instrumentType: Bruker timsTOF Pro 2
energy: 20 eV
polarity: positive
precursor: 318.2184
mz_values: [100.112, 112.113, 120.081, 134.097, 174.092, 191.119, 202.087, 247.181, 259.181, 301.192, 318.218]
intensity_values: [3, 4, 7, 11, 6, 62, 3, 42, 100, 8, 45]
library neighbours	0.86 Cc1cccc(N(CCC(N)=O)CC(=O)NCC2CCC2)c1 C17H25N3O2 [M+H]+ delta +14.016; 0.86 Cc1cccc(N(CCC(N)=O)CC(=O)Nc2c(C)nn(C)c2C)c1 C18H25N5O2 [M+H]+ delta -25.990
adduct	[M+H]+
candidate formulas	C18H27N3O2 (+2.5 ppm), C11H24FN9O (+7.4 ppm), C13H25F2N7 (-8.9 ppm); 12 CHNOPSFCl formulas within 10 ppm
formula	C18H27N3O2
precursor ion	C18H28N3O2+
fragments	301.192 C18H25N2O2+; 259.181 C16H23N2O+; 247.181 C15H23N2O+; 191.119 C11H15N2O+; 174.092 C11H12NO+; 134.097 C9H12N+; 120.081 C8H10N+; 112.113 C7H14N+
neutral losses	H3N (ammonia) to 301.192
smiles	Cc1cccc(N(CCC(N)=O)CC(=O)N2CCC(C)CC2)c1
